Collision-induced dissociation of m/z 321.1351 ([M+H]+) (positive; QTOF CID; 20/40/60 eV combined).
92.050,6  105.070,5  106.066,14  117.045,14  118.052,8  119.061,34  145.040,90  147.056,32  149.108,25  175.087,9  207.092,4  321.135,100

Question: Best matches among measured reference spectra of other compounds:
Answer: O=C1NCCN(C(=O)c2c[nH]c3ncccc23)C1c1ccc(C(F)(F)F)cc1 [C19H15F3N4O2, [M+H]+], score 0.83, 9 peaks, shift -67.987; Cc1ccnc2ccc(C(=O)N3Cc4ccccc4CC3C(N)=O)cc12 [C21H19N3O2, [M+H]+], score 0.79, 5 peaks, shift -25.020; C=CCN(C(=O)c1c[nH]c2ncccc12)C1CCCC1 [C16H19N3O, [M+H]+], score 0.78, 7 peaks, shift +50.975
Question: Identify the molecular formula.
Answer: C18H16N4O2
Question: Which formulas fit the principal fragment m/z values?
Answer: 175.087 C10H11N2O+, 149.108 C9H13N2+, 147.056 C8H7N2O+, 145.040 C8H5N2O+, 119.061 C7H7N2+, 118.052 C7H6N2+, 117.045 C7H5N2+, 106.066 C7H8N+
Question: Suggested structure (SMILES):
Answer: O=C1NCCN(C(=O)c2c[nH]c3ncccc23)C1c1ccccc1
Question: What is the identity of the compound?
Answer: 3-phenyl-4-{1H-pyrrolo[2,3-b]pyridine-3-carbonyl}piperazin-2-one
